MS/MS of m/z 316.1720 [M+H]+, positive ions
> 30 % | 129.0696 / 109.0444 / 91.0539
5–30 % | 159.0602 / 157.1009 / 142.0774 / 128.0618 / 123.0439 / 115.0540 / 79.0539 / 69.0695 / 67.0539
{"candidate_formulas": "C14H25F4NS (+1.1 ppm), C10H25N3O8 (+1.8 ppm), C12H22FN7S (+1.8 ppm), C19H25NOS (-3.1 ppm); 13 CHNOPSFCl formulas within 5 ppm", "formula": "C19H25NOS", "fragments": "129.0696 C10H9+; 115.0540 C9H7+; 91.0539 C7H7+", "diagnostic_ions": "91.0539 = benzyl/tropylium", "smiles": "O=C(CSC1CCCC1)N1CC2(CC(c3ccccc3)C2)C1", "instrument": "Orbitrap ID-X", "collision_energy": "60% (normalized)"}
